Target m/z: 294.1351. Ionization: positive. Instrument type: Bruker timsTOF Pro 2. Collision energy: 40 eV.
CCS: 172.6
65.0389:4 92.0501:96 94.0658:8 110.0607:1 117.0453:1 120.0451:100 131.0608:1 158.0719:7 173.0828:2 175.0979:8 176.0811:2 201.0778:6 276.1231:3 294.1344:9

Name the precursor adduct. [M+H]+
Monoisotopic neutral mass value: 293.1277
Which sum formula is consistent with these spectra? C16H15N5O
Predicted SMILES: Cc1ccc(C(=O)Nc2cccc(-c3ncn(C)n3)c2)cn1
